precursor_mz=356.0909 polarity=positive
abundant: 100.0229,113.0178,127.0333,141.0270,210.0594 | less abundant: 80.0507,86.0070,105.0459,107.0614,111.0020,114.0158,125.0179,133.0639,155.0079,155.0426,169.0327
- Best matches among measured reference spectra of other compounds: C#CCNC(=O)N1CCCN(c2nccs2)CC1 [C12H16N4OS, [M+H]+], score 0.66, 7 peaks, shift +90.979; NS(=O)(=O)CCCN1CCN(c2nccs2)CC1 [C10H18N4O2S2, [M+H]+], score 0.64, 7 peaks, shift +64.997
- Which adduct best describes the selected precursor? [M+H]+
- Which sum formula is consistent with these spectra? C13H12F3N7S
- What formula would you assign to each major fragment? 210.0594 C8H6F2N5+, 127.0333 C5H7N2S+, 113.0178 C4H5N2S+
- Putative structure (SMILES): c1(N2CCN(c3nccs3)CC2)ccc2nnc(C(F)(F)F)n2n1
- Instrument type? Bruker timsTOF Pro 2
- CE: 60 eV
- Collision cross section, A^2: 173.0
